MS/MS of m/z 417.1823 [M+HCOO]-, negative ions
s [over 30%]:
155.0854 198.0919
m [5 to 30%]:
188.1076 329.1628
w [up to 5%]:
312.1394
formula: C24H24N2O2
smiles: CC(=O)N1CCc2ccccc2C1CC(=O)NCc1ccc2ccccc2c1
name: 2-(2-acetyl-1,2,3,4-tetrahydroisoquinolin-1-yl)-N-[(naphthalen-2-yl)methyl]acetamide
instrument: Bruker timsTOF Pro 2
collision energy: 40 eV
ccs: 202.7
